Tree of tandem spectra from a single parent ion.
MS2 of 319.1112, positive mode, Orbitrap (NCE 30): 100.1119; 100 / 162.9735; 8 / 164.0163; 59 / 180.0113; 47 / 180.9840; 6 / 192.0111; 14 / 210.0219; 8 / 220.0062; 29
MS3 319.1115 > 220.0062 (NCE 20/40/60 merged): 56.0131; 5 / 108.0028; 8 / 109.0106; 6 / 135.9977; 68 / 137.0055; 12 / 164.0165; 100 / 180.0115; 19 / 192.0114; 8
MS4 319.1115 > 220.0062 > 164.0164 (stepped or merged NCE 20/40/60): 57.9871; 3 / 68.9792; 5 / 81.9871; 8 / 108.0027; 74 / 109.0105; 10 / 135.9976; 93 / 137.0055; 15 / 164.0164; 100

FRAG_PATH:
C16H19N2O3S+ -(C6H13N)-> C10H6NO3S+ -(C2O2)-> C8H6NOS+
1. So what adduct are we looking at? [M+H]+
2. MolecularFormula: C16H18N2O3S
3. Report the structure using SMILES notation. CC1CCCCN1C(=O)Cn1c(=O)sc2ccccc2c1=O
